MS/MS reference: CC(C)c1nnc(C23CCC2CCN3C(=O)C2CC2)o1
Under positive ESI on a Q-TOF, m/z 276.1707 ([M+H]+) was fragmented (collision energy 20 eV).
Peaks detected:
Intense (over 30%)	208.145 [C11H18N3O+], 276.171 [C15H22N3O2+]
Moderate (5 to 30%)	82.065 [C5H8N+], 96.081 [C6H10N+], 138.103 [C7H12N3+], 153.103 [C8H13N2O+], 206.129 [C11H16N3O+]
Faint (up to 5%)	69.034 [C4H5O+], 121.077 [C7H9N2+], 127.087, 139.087 [C7H11N2O+], 164.107 [C10H14NO+], 190.135 [C11H16N3+], 191.118 [C11H15N2O+], 248.140 [C13H18N3O2+]
CCS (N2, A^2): 165.0
